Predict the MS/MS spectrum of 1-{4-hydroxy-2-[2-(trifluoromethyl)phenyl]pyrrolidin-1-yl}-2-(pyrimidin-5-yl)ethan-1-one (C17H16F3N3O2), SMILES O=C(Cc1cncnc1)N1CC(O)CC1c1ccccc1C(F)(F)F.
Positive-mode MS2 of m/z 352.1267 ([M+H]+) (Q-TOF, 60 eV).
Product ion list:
strong (>30%): 93.0453 94.0528 121.0398 133.0453 154.0661
medium (5-30%): 95.0608 127.0546 135.0481 144.0819 146.0532 147.0608 153.0517 162.0722 165.0521 172.0559 174.0713 177.0510 190.0676 192.0613 192.0814
Ion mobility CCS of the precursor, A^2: 178.1
